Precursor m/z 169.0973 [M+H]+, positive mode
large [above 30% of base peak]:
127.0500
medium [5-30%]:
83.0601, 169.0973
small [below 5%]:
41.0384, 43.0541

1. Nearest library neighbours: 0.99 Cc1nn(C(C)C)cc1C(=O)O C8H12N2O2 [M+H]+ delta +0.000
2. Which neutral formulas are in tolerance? C8H12N2O2 (+0.9 ppm)
3. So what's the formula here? C8H12N2O2
4. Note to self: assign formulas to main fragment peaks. 127.0500 C5H7N2O2+; 83.0601 C4H7N2+
5. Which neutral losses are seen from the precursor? C3H6 (propene) to 127.0500
6. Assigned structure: Cc1c(C(=O)O)cnn1C(C)C
7. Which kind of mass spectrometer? Orbitrap ID-X
8. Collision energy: 20% (normalized)
